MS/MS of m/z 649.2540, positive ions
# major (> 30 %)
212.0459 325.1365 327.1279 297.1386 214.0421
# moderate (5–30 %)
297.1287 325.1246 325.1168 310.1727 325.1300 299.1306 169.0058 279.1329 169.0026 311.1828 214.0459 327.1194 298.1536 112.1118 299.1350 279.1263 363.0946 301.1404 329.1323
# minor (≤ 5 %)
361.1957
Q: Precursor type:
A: [2M+H]+
Q: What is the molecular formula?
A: C16H21ClN2O3
Q: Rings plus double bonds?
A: 7
Q: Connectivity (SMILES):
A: N1(C(=O)c2ccc(Cl)c(OC)c2)CCNC(=O)C1CC(C)C
Q: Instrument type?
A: Bruker timsTOF Pro 2
Q: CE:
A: stepped 20/40/60 eV
Q: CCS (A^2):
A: 247.0
